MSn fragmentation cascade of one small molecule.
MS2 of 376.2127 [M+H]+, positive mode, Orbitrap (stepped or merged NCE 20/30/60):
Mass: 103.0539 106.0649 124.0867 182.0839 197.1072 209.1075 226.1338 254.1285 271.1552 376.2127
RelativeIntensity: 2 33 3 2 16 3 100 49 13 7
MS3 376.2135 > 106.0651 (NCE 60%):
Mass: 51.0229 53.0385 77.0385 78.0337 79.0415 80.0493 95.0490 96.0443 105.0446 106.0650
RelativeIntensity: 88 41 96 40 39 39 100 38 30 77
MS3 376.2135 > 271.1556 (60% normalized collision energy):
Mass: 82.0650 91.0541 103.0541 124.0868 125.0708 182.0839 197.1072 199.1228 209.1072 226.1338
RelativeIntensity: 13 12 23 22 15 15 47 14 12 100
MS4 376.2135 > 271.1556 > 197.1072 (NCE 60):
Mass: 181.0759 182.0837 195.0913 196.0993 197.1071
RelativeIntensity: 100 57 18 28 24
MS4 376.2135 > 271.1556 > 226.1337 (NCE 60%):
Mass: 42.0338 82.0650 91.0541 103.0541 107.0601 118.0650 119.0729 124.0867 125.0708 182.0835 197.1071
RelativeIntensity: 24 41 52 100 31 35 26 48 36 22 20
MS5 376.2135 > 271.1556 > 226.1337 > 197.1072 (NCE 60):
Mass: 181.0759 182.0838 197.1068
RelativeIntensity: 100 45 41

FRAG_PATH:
C22H26N5O+ -(C15H18N4O)-> C7H8N+
C22H26N5O+ -(C7H7N)-> C15H19N4O+ -(C2H6N2O)-> C13H13N2+
C22H26N5O+ -(C7H7N)-> C15H19N4O+ -(CH3NO)-> C14H16N3+ -(CH3N)-> C13H13N2+
1. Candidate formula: C22H25N5O
2. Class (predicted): Carboxylic acids and derivatives / Amino acids, peptides, and analogues
3. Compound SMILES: n1c(C)cc(C)nc1NC(Cc1ccccc1)C(=O)NCCc1ccncc1
